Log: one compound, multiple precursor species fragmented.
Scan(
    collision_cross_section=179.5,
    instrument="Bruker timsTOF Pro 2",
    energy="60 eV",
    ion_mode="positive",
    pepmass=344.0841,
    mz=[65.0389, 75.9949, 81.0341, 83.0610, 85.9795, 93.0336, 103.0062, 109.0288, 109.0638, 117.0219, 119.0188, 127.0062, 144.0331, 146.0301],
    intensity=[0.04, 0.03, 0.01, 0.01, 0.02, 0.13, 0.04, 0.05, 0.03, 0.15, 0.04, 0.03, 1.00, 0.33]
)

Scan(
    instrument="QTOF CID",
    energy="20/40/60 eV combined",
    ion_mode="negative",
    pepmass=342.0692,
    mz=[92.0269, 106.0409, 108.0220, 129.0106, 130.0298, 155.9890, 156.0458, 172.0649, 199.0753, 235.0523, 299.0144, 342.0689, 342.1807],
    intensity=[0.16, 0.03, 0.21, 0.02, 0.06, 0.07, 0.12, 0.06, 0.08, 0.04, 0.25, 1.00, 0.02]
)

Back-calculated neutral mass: 343.0768 from 344.0841 as [M+H]+, 343.0765 from 342.0692 as [M-H]-.
1. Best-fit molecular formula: C14H18ClN3O3S
2. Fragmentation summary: from the [M-H]- precursor, 299.0144 C11H10ClN3O3S-
3. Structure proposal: Cc1nn(C)c(NS(=O)(=O)c2ccc(OC(C)C)cc2)c1Cl
4. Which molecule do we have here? N-(4-chloro-1,3-dimethyl-1H-pyrazol-5-yl)-4-(propan-2-yloxy)benzene-1-sulfonamide
